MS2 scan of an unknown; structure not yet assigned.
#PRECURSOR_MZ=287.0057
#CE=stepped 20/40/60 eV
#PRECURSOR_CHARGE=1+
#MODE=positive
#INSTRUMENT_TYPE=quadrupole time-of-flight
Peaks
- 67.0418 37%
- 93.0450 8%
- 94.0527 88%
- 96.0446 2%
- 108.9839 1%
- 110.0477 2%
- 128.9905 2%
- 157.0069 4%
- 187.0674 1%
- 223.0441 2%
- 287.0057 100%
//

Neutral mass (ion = [M+H]+): 287.0057 - 1.0073 = 285.9984 Da.
Taking C11H8ClFN2O2S from the 61 candidates at 10 ppm (+1.8 ppm error, RDBE 8).
Interpreting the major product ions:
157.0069 C5H5N2O2S+, loss of C6H4ClF
94.0527 C5H6N2+, loss of C6H3ClFO2S
93.0450 C5H5N2+, loss of C6H4ClFO2S
Putative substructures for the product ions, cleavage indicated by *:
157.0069 *S(=O)(=O)Nc1ccncc1
94.0527 *Nc1ccncc1
93.0450 *Nc1ccncc1
Everything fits O=S(=O)(Nc1ccncc1)c1c(F)cccc1Cl, a C11H8ClFN2O2S molecule.
